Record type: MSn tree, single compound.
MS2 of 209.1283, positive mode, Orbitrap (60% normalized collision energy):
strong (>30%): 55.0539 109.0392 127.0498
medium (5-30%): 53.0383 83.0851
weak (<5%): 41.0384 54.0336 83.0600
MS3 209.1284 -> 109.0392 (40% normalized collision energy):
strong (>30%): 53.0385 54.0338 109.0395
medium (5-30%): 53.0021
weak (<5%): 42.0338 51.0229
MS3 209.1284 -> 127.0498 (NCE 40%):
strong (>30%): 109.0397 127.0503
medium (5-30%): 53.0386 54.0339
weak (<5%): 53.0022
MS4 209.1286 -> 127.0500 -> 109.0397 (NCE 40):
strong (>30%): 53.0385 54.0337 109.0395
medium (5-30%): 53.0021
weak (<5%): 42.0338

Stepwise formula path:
C11H17N2O2+ -(C6H12O)-> C5H5N2O+
C11H17N2O2+ -(C6H10)-> C5H7N2O2+ -(H2O)-> C5H5N2O+
1. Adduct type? [M+H]+
2. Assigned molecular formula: C11H16N2O2
3. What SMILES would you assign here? Cc1cc(C(=O)O)nn1C1CCCCC1
4. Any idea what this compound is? 1-cyclohexyl-5-methyl-1H-pyrazole-3-carboxylic acid
